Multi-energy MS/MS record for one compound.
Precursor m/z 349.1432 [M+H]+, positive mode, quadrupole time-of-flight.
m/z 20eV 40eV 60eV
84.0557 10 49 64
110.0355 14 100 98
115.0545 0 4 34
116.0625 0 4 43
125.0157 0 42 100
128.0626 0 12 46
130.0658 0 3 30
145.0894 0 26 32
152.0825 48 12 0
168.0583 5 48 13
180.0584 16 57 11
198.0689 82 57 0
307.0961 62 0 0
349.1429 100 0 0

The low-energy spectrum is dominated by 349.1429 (C17H22ClN4O2+), the high-energy spectrum by 125.0157 (C7H6Cl+).
Q: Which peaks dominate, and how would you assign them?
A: 307.0961 C14H16ClN4O2+; 198.0689 C10H13ClNO+; 180.0584 C10H11ClN+; 168.0583 C9H11ClN+; 152.0825 C7H10N3O+; 145.0894 C10H11N+; 130.0658 C9H8N+; 128.0626 C10H8+
Q: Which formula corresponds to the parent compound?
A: C17H21ClN4O2
Q: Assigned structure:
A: CC(C)n1nccc1NC(=O)NC1CCOC1c1ccc(Cl)cc1
